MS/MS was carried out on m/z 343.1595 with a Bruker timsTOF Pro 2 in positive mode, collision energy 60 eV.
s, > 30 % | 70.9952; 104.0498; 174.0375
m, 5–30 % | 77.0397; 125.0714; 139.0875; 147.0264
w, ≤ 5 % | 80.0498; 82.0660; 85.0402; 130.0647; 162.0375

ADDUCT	[M+H]+
FORMULA	C18H22N4OS
NAME	1-{1-[(2-phenyl-1,3-thiazol-4-yl)methyl]piperidin-4-yl}imidazolidin-2-one
SMILES	n1c(CN2CCC(N3CCNC3=O)CC2)csc1-c1ccccc1
